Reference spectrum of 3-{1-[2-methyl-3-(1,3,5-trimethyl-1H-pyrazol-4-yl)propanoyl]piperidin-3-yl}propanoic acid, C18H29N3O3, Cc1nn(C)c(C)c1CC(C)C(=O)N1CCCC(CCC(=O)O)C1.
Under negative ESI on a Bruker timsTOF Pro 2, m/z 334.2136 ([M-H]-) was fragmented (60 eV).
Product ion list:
Abundant	162.079 [C9H10N2O-]
Less abundant	119.052 [C8H7O-] / 121.053 [C7H7NO-] / 133.063 / 168.137 [C10H18NO-] / 177.101 [C10H13N2O-]
Low abundance	175.037
CCS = 177.8
